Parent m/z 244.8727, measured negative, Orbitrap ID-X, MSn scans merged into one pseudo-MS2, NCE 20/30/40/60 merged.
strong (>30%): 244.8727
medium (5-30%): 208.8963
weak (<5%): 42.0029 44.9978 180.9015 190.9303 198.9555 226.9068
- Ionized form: [M-H]-
- what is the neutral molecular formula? C6H2Cl4O2
- How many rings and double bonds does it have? 4
- Chemical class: Benzenediols
- Detected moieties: phenol, benzene ring, aryl chloride
- Molecular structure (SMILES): Oc1c(O)c(Cl)c(Cl)c(Cl)c1Cl
- Which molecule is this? Tetrachlorocatechol
